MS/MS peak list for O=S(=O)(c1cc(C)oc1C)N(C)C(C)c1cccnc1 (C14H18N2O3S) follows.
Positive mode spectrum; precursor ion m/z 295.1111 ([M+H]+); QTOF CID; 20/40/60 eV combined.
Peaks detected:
MZ=295.112 i=1000 | MZ=159.011 i=26 | MZ=136.100 i=35 | MZ=135.092 i=42 | MZ=121.076 i=845 | MZ=108.081 i=142 | MZ=106.066 i=261 | MZ=104.050 i=38 | MZ=94.066 i=108 | MZ=93.058 i=40 | MZ=80.050 i=147 | MZ=79.042 i=52
CCS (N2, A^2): 169.8
